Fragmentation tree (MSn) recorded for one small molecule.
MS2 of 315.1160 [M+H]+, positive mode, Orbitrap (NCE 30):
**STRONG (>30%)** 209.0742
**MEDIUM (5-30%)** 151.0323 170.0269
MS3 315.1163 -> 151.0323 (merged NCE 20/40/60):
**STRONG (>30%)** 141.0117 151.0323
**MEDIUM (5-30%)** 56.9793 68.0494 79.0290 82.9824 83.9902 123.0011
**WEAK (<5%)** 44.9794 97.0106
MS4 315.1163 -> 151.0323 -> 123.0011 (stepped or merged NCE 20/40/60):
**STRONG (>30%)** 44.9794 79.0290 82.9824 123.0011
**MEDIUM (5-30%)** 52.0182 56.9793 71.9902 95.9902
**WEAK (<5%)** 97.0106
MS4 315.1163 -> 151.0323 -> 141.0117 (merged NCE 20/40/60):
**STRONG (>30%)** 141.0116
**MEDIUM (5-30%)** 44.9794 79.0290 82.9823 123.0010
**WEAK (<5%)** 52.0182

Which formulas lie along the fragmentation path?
C17H19N2O2S+ -(C10H12O2)-> C7H7N2S+ -(C2H4)-> C5H3N2S+
Which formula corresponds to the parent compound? C17H18N2O2S. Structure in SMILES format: CC1COc2ccccc2CN1C(=O)c1csc(C2CC2)n1.
